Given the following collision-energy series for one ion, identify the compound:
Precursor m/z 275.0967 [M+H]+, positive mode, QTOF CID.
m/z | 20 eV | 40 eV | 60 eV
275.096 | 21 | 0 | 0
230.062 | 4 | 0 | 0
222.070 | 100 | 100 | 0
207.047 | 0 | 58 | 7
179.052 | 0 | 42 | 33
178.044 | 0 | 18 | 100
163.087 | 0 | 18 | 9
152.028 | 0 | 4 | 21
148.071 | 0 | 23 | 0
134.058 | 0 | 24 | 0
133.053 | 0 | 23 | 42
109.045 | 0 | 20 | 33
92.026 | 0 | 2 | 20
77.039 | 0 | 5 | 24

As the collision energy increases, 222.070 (C10H12N3OS+) gives way to 178.044 (C8H8N3S+) as the dominant ion.
1. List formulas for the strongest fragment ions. 222.070 C10H12N3OS+, 207.047 C9H9N3OS+, 178.044 C8H8N3S+, 152.028 C6H6N3S+, 77.039 C6H5+
2. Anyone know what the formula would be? C13H14N4OS
3. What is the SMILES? c1(OC)ccc(-c2nnc(SCCC#N)n2C)cc1
